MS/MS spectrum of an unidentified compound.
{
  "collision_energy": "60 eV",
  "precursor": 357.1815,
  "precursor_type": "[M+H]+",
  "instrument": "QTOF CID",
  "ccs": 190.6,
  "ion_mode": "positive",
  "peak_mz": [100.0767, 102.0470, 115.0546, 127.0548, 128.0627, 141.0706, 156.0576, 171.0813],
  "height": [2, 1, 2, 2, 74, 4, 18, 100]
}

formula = C20H24N2O4
smiles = c1c(OC)ccc2cc(CNC(=O)C3(O)CCCN(C(C)=O)C3)ccc12
name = 1-acetyl-3-hydroxy-N-[(6-methoxynaphthalen-2-yl)methyl]piperidine-3-carboxamide
